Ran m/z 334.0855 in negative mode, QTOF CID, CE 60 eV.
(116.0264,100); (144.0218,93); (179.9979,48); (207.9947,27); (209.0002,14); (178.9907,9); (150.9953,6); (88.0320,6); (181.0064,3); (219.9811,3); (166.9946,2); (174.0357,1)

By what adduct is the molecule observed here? [M-H]-
Formula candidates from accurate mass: C17H18ClNO4 (+1.0 ppm), C11H21F3NO3PS (-1.2 ppm), C19H9N7 (+2.5 ppm), C11H20ClF2NO6 (-5.8 ppm), C11H24F2NO2PS2 (-7.9 ppm); 78 CHNOPSFCl formulas within 10 ppm
What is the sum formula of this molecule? C17H18ClNO4
Main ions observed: 209.0002 C10H6ClO3-, 181.0064 C9H6ClO2-, 179.9979 C9H5ClO2-, 178.9907 C9H4ClO2-, 150.9953 C8H4ClO-
Tentative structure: O=c1cc(CN2CCOCC3(CC3)C2)c2cc(Cl)c(O)cc2o1
